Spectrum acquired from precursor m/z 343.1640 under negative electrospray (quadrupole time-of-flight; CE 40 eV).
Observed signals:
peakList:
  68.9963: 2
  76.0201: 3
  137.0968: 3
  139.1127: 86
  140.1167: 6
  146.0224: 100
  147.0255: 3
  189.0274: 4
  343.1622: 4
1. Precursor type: [M-H]-
2. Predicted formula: C17H23F3N2O2
3. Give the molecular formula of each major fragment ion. 146.0224 C6H3F3N-, 139.1127 C9H15O-, 137.0968 C9H13O-
4. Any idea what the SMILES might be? O=C(NCC(CO)CC1CCCCC1)c1ccc(C(F)(F)F)nc1
